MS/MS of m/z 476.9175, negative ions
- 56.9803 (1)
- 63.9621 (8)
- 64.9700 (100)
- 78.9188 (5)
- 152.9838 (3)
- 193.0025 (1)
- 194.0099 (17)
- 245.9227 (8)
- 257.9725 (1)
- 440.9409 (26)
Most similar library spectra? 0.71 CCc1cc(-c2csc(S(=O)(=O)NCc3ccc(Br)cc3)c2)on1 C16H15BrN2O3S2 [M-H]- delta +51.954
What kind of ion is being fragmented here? [M+Cl]-
Composition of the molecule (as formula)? C16H15BrN2O2S3
Peaks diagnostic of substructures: 78.9188 = bromide
Which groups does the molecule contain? sulfonamide; benzene ring; thiophene; thiazole; aryl bromide
Resolved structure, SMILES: Cc1nc(-c2cc(S(=O)(=O)NCc3ccc(Br)cc3)c(C)s2)cs1
MS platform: Orbitrap ID-X, MSn scans merged into one pseudo-MS2
Collision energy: merged NCE 15/20/40/60
